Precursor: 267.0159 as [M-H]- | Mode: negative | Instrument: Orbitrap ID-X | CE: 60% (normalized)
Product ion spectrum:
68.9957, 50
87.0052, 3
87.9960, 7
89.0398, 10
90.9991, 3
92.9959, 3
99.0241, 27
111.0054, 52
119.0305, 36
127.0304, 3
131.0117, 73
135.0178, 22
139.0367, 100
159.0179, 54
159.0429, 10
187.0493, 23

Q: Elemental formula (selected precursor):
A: C9H7ClF3N2O2-
Q: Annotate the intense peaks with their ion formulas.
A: 187.0493 C8H6F3N2-; 159.0179 C6H2F3N2-; 135.0178 C4H2F3N2-; 127.0304 C8H3N2-; 68.9957 CF3-
Q: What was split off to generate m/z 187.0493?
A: CHClO2
Q: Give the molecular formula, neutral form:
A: C9H8ClF3N2O2
Q: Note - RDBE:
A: 5
Q: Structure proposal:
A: C(C(=O)O)n1nc(C(F)(F)F)c(Cl)c1C1CC1
